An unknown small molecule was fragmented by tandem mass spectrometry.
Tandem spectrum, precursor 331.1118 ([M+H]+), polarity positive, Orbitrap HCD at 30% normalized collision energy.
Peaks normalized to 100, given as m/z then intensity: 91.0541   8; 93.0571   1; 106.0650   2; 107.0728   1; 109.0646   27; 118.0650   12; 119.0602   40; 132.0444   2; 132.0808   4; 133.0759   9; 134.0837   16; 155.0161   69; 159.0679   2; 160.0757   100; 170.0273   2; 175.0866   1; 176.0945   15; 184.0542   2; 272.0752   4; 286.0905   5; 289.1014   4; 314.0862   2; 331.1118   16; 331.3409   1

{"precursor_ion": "C17H19N2O3S+", "neutral_losses": "CH3NO (formamide (or NH3 + CO)) to 286.0905", "formula": "C17H18N2O3S", "smiles": "Cc1ccc(S(=O)(=O)NC2CC(=O)N(c3ccccc3)C2)cc1"}
